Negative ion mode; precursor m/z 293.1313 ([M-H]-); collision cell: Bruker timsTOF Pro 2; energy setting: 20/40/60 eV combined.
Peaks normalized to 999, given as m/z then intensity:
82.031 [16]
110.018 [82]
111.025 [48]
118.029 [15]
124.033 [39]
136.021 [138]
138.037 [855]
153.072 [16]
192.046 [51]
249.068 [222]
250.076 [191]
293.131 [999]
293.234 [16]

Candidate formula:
C15H19FN2O3
Identify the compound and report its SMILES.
CC(C)Oc1ccc(CNC(=O)C2CCC(=O)N2)cc1F
